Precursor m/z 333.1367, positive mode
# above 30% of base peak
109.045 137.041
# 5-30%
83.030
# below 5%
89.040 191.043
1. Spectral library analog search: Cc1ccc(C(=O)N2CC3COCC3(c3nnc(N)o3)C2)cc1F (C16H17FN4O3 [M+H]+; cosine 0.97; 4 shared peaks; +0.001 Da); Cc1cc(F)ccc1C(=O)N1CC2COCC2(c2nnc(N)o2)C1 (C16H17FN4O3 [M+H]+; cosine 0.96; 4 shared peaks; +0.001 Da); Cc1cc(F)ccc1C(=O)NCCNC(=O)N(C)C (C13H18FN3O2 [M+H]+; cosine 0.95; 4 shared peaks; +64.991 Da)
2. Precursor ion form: [M+H]+
3. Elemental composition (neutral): C16H17FN4O3
4. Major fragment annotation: 137.041 C8H6FO+; 109.045 C7H6F+
5. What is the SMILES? Cc1cc(F)ccc1C(=O)NC1CC(C(=O)O)CC1n1ccnn1
6. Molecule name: (3R,4S)-3-(4-fluoro-2-methylbenzamido)-4-(1H-1,2,3-triazol-1-yl)cyclopentane-1-carboxylic acid
7. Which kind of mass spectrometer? Bruker timsTOF Pro 2
8. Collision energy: 60 eV
